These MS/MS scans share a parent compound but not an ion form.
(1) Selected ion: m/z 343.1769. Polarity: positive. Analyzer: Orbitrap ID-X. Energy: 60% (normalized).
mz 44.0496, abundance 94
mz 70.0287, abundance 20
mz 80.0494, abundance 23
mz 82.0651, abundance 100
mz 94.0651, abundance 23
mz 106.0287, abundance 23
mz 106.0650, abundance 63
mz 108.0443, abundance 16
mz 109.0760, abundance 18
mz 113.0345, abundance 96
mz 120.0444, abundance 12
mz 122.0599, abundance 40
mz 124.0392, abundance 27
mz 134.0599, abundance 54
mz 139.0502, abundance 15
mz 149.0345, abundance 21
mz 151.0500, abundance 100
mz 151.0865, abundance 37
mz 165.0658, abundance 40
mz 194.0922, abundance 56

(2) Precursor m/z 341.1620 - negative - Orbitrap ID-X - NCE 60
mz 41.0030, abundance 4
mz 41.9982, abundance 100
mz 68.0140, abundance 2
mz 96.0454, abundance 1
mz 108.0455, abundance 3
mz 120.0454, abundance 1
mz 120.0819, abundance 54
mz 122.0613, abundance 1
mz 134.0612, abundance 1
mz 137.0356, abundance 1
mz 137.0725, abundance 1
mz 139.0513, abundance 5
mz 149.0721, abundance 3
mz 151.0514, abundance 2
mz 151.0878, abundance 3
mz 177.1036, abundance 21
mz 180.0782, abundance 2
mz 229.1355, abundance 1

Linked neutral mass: 342.1696 from 343.1769 as [M+H]+, 342.1693 from 341.1620 as [M-H]-
Q: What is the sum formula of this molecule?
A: C18H22N4O3
Q: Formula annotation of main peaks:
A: from the [M+H]+ precursor, 151.0500 C7H7N2O2+; 113.0345 C4H5N2O2+; 106.0650 C7H8N+; 82.0651 C5H8N+; 44.0496 C2H6N+
Q: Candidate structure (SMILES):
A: Cc1cc(C)cc(NC(=O)CN2CCC(c3cc(=O)[nH]c(=O)[nH]3)C2)c1
